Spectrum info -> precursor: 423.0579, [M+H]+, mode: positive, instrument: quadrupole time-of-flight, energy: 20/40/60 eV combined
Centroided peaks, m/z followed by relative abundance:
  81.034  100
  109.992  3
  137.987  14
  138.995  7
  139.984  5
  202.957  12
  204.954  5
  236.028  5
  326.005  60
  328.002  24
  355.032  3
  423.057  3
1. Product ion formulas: 326.005 C14H10ClFNO3S+, 138.995 C7H4ClO+, 81.034 C5H5O+
2. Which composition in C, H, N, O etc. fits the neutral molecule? C19H16ClFN2O4S
3. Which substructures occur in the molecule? amide; aniline nitrogen; sulfonamide; benzene ring; furan; aryl fluoride; aryl chloride
4. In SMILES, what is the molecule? CN(c1ccc(F)cc1)S(=O)(=O)c1ccc(Cl)c(C(=O)NCc2ccco2)c1
